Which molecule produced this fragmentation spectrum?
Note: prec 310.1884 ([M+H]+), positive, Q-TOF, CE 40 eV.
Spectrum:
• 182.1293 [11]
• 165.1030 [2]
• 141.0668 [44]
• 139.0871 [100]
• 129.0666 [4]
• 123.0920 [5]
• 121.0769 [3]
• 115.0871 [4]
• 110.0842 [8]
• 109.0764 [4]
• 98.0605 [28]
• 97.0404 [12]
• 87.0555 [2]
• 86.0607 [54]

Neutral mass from [M+H]+: 310.1884 - 1.0073 = 309.1811 Da.
Within 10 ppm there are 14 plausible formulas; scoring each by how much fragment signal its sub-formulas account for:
C11H24FN5O4 -0.4 ppm, 36%
C12H28N3O4P -2.0 ppm, 36%
C14H23N5O3 +3.3 ppm, 100%
C9H21F2N9O -8.4 ppm, 81%
C19H23N3O -9.7 ppm, 83%
The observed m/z 141.0668 matches C6H9N2O2+, which is contained in C14H23N5O3 and absent from C19H23N3O.
Note: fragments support C14H23N5O3 best. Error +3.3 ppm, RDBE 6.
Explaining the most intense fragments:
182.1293 C9H16N3O+, loss of C5H8N2O2
141.0668 C6H9N2O2+, loss of C8H15N3O
139.0871 C7H11N2O+, loss of C7H13N3O2
110.0842 C6H10N2+, loss of C8H14N3O3
98.0605 C5H8NO+, loss of C9H16N4O2
97.0404 C4H5N2O+, loss of C10H19N3O2
86.0607 C4H8NO+, loss of C10H16N4O2
Fragment-to-structure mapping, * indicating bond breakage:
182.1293 *N1CCOCC1c1c(C)n[nH]c1C
139.0871 *OCC(*)c1c(C)n[nH]c1C
110.0842 *C(*)c1c(C)n[nH]c1C
86.0607 *C1COCCN1*
Verdict: CNC(=O)NCCC(=O)N1CCOCC1c1c(C)n[nH]c1C (formula C14H23N5O3).
